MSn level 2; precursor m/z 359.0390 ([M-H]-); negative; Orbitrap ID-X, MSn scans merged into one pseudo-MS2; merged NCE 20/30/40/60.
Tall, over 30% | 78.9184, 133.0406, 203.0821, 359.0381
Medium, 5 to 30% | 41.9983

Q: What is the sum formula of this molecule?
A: C17H17BrN2O2
Q: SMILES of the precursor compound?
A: O=C(CCC)Nc1cccc(NC(=O)c2ccccc2Br)c1
